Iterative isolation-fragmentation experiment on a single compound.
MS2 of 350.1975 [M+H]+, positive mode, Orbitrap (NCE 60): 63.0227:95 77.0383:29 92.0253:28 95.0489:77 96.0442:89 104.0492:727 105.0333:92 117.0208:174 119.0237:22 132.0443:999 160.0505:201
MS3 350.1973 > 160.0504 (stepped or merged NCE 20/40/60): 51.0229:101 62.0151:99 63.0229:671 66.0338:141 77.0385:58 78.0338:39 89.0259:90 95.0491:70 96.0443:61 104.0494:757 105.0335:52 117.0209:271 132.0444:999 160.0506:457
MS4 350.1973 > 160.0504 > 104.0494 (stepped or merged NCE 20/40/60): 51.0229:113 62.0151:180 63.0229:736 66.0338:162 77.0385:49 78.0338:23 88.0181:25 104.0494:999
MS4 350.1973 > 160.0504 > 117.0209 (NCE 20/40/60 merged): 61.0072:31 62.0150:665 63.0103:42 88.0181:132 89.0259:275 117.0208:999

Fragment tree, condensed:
C20H24N5O+ -(C12H18N2)-> C8H6N3O+ -(CN2O)-> C7H6N+
C20H24N5O+ -(C12H18N2)-> C8H6N3O+ -(CH3N2)-> C7H3NO+
Question: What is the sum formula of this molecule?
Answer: C20H23N5O
Question: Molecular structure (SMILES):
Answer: Cn1nnc2cc(C(=O)N3CCN(c4cccc(C)c4C)CC3)ccc21
